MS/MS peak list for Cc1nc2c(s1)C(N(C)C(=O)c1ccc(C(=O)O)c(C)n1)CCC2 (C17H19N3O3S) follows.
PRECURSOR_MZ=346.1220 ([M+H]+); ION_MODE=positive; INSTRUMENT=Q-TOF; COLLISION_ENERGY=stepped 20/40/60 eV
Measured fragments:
77.040[2.3] = C6H5+|111.027[14.9] = C6H7S+|118.030[4.0] = C7H4NO+|136.041[9.3] = C7H6NO2+|152.054[59.4] = C8H10NS+|167.065[7.1] = C8H11N2S+|177.067[4.1] = C9H9N2O2+|346.122[100.0] = C17H20N3O3S+
